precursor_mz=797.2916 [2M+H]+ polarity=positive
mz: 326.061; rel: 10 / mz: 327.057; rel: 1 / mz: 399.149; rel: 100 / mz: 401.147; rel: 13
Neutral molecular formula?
C20H22N4O3S
MS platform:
Bruker timsTOF Pro 2
CE:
stepped 20/40/60 eV
Collision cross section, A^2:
275.2
